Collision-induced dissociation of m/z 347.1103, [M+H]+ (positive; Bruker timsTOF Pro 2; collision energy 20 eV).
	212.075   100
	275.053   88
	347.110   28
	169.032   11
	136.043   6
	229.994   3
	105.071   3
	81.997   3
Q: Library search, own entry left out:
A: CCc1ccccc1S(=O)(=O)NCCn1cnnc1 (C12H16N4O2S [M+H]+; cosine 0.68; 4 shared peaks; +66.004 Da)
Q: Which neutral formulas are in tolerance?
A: C14H22N2O4S2 (+2.7 ppm), C17H19ClN4S (+3.3 ppm), C9H14F4N6O4 (+5.1 ppm), C10H20ClFN4O6 (-7.3 ppm), C9H20F2N6O2S2 (-7.8 ppm); 94 CHNOPSFCl formulas within 10 ppm
Q: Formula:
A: C14H22N2O4S2
Q: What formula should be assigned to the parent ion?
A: C14H23N2O4S2+
Q: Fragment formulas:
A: 275.053 C10H15N2O3S2+; 229.994 C8H8NO3S2+; 212.075 C10H14NO2S+; 169.032 C8H9O2S+; 136.043 C4H10NO2S+
Q: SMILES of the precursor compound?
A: CC(NS(=O)(=O)CC1CC1)c1cccc(S(=O)(=O)N(C)C)c1
